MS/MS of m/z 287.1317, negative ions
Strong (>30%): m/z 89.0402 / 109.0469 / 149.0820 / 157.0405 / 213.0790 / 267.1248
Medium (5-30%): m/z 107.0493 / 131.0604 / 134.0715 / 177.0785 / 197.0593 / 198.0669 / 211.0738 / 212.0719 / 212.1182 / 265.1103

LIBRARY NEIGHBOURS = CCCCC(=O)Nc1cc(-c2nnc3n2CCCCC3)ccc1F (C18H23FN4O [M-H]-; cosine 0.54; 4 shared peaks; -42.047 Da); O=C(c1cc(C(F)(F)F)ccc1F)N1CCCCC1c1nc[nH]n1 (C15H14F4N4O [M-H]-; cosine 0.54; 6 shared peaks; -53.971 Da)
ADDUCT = [M-H]-
FORMULA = C15H17FN4O
PRECURSOR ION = C15H16FN4O-
SMILES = Cc1ccc(C(=O)N2CCCCC2c2nnc[nH]2)c(F)c1
INSTRUMENT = Bruker timsTOF Pro 2
COLLISION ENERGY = 40 eV
CCS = 169.5
